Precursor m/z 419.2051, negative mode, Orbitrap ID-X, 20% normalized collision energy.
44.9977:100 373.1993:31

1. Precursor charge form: [M+HCOO]-
2. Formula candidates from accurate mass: C18H26N6O3 (+0.7 ppm), C15H30ClF3N4O (+2.3 ppm), C23H31FOS (-2.9 ppm), C17H30N2O7 (+4.3 ppm); 27 CHNOPSFCl formulas within 5 ppm
3. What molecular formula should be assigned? C18H26N6O3
4. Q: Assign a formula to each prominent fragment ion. 373.1993 C18H25N6O3-
5. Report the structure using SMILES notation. CCOc1cc(NCC2CC(=O)N(CCOC)C2c2cnn(C)c2)ncn1
